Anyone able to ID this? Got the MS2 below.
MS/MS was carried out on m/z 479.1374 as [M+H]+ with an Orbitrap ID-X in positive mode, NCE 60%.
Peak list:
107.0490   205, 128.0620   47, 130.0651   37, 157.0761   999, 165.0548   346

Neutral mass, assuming [M+H]+: 479.1374 - 1.0073 = 478.1301 Da.
5 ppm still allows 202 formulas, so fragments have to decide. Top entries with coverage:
C12H22F3N8O7P 0.0 ppm, 100%
C21H20F2N4O7 +0.2 ppm, 100%
C16H26N6O7S2 -0.7 ppm, 100%
C24H22N4O5S -2.0 ppm, 100%
Same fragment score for C24H22N4O5S and C21H20F2N4O7; reported formula C24H22N4O5S (error -2.0 ppm, RDBE 16).
Peak-by-peak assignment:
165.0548 C9H9O3+, loss of C15H14N4O2S
157.0761 C10H9N2+, loss of C14H14N2O5S
107.0490 C7H7O+, loss of C17H16N4O4S
What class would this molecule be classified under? Pyrazoles
Compound: Taprenepag. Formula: C24H22N4O5S. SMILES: O=C(O)COc1cccc(CN(Cc2ccc(-n3cccn3)cc2)S(=O)(=O)c2cccnc2)c1.
